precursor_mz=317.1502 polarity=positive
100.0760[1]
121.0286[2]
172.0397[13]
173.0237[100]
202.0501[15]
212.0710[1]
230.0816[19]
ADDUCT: [M+H]+
NEUTRAL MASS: 316.1423
FORMULA: C17H20N2O4
NEUTRAL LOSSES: C4H9NO (morpholine) to 230.0816
SMILES: O=C(NCCCN1CCOCC1)c1coc2ccccc2c1=O
INSTRUMENT: Bruker timsTOF Pro 2
COLLISION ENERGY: 40 eV
CCS: 172.7
